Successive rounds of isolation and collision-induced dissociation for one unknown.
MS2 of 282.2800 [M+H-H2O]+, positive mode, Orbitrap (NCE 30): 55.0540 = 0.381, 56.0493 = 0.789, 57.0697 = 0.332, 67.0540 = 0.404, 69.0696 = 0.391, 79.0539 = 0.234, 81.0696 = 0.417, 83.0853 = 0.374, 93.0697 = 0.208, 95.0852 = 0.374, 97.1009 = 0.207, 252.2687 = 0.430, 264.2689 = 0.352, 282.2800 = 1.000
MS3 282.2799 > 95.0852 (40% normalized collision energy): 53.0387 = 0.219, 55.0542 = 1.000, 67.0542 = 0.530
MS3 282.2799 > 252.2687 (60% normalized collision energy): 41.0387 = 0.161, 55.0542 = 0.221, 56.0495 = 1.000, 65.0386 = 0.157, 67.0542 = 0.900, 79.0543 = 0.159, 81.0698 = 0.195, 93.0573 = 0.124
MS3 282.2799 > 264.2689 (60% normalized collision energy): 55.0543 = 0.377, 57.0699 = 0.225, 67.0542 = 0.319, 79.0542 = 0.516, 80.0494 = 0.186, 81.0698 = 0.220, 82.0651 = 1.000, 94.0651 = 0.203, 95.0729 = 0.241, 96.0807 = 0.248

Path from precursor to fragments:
C18H36NO+ -(C11H25NO)-> C7H11+
C18H36NO+ -(CH2O)-> C17H34N+
C18H36NO+ -(H2O)-> C18H34N+
formula: C18H37NO2
class: Amines
smiles: CCCCCCCCCCCCCC=CC(O)C(N)CO
name: sphingosine
